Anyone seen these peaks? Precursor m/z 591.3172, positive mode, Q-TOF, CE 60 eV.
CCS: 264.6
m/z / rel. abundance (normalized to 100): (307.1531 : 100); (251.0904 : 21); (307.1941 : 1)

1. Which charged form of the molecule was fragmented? [2M+Na]+
2. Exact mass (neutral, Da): 284.1637
3. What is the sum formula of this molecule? C16H20N4O
4. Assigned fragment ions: 307.1531 C16H20N4NaO+, 251.0904 C12H12N4NaO+
5. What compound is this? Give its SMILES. CC(C)(C)n1nc(C(=O)Nc2ccccn2)cc1C1CC1
